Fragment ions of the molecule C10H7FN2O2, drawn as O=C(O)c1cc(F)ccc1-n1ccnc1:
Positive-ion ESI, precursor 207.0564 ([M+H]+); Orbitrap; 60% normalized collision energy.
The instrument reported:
83.029 Th / 0.13
89.039 Th / 0.06
97.045 Th / 0.04 = C6H6F+
107.029 Th / 0.46 = C7H4F+
109.045 Th / 0.97 = C7H6F+
110.040 Th / 0.07
122.016 Th / 0.07 = C7H3FO+
134.040 Th / 1.00
135.048 Th / 0.17
136.056 Th / 0.11
148.031 Th / 0.06
152.051 Th / 0.92
161.051 Th / 0.12 = C9H6FN2+
162.035 Th / 0.33
180.046 Th / 0.17
189.046 Th / 0.16 = C10H6FN2O+
